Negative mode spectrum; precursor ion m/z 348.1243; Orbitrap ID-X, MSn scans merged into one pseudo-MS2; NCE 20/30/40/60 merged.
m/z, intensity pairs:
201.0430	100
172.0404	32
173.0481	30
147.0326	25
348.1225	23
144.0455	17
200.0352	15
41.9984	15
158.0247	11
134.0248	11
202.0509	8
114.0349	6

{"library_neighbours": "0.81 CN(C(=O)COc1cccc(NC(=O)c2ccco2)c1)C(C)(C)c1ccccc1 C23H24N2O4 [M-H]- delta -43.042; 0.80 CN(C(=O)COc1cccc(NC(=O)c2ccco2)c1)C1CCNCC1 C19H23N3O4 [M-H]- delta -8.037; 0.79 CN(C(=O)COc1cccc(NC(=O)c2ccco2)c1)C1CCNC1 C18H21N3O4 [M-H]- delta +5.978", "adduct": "[M-H]-", "formula": "C21H19NO4", "precursor_ion": "C21H18NO4-", "fragments": "201.0430 C11H7NO3-, 200.0352 C11H6NO3-, 173.0481 C10H7NO2-, 172.0404 C10H6NO2-, 144.0455 C9H6NO-", "rdbe": "13", "smiles": "Cc1ccc(C(=O)C(C)Oc2cccc(NC(=O)c3ccco3)c2)cc1"}
